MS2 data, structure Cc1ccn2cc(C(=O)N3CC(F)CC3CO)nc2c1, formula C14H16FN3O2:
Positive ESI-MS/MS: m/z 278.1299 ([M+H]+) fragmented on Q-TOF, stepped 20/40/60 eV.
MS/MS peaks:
mz_array = [77.0391,79.0547,102.0718,104.0499,131.0608,159.0557,177.0663,260.1196,278.1303]
intensity_array = [19,3,3,20,34,100,35,8,35]
ion = ["","","C5H9FN+","","C8H7N2+","C9H7N2O+","","C14H15FN3O+","C14H17FN3O2+"]
Collision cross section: 162.5
